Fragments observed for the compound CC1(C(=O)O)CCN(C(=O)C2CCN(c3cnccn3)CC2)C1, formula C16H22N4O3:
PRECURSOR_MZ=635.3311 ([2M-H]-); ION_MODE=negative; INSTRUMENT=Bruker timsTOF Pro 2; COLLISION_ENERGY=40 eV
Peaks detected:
SMALL PEAKS (<5%): m/z 128.0713 [C6H10NO2-]
MID-SIZE PEAKS (5-30%): m/z 273.1721 [C15H21N4O-]
BIG PEAKS (>30%): m/z 317.1624 [C16H21N4O3-]
Ion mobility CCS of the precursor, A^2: 255.2
